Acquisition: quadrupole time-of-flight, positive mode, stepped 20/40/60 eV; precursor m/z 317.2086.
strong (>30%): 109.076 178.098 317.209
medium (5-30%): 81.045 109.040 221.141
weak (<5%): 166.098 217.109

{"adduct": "[M+H]+", "precursor_ion": "C16H25N6O+", "formula": "C16H24N6O", "smiles": "CCn1ccnc1CN1CCCN(C(=O)c2ccnn2C)CC1", "name": "1-[(1-ethyl-1H-imidazol-2-yl)methyl]-4-(1-methyl-1H-pyrazole-5-carbonyl)-1,4-diazepane"}
